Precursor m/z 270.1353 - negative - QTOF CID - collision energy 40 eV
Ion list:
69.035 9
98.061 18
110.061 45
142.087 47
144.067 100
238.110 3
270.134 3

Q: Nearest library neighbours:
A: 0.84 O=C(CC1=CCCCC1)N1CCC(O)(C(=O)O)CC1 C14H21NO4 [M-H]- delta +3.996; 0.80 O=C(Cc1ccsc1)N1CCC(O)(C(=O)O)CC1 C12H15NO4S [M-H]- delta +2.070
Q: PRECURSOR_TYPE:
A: [M-H]-
Q: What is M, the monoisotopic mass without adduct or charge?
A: 271.1420
Q: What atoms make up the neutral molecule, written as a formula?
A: C13H21NO5
Q: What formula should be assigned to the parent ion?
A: C13H20NO5-
Q: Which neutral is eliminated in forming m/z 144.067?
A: C7H10O2
Q: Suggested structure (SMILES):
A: COC1(CC(=O)N2CCC(O)(C(=O)O)CC2)CCC1
